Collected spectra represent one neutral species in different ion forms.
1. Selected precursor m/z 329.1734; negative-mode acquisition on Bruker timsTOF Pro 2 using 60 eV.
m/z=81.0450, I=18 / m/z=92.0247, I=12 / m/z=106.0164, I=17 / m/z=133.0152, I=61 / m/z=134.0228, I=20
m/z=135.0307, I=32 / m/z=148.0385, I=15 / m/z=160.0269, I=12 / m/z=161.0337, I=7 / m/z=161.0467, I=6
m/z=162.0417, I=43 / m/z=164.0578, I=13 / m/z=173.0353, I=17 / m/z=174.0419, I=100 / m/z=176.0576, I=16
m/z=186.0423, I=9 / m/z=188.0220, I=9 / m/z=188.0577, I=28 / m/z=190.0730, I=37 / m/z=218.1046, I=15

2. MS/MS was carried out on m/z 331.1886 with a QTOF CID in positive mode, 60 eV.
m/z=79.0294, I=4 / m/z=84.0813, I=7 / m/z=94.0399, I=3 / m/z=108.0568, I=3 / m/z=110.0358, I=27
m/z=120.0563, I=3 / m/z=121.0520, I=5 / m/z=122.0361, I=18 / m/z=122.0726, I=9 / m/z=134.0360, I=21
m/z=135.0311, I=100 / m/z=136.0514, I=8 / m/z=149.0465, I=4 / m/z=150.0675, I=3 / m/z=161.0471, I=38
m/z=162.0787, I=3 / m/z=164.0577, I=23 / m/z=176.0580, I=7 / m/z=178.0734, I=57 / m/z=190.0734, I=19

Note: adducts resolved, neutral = 330.1807 from 329.1734 as [M-H]-, 330.1813 from 331.1886 as [M+H]+.
{"formula": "C16H22N6O2", "fragments": "from the [M-H]- precursor, 190.0730 C8H8N5O-, 174.0419 C7H4N5O-, 162.0417 C6H4N5O-, 135.0307 C5H3N4O-, 133.0152 C5HN4O-", "smiles": "CC(C)(C)n1ncc2c(=O)[nH]c(N3CCN(C4CC4)C(=O)C3)nc21", "name": "4-{1-tert-butyl-4-oxo-1H,4H,5H-pyrazolo[3,4-d]pyrimidin-6-yl}-1-cyclopropylpiperazin-2-one"}
